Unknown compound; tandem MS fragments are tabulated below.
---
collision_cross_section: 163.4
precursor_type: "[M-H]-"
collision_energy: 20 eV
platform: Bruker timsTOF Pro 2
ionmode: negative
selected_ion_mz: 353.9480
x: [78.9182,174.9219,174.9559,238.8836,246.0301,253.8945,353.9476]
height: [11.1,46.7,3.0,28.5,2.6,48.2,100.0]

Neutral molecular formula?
C10H14BrNO4S2
Propose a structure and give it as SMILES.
Cc1cc(Br)c(S(=O)(=O)NC(C(=O)O)C(C)C)s1
